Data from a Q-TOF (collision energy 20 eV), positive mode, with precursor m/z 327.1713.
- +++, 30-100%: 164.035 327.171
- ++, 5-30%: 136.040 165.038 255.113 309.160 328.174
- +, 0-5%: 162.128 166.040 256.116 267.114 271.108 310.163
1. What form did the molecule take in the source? [M+H]+
2. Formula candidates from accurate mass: C19H22N2O3 (+3.0 ppm), C13H24F2N2O5 (-4.0 ppm), C15H26F3O2P (+5.4 ppm), C24H22O (-9.3 ppm); 39 CHNOPSFCl formulas within 10 ppm
3. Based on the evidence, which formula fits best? C19H22N2O3
4. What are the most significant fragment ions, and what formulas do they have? 309.160 C19H21N2O2+, 164.035 C8H6NO3+, 136.040 C7H6NO2+
5. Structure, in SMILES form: Cc1ccc(N(CC(C)C)C(=O)c2ccc3c(n2)OCCO3)cc1
6. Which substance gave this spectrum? N-(4-methylphenyl)-N-(2-methylpropyl)-2H,3H-[1,4]dioxino[2,3-b]pyridine-6-carboxamide
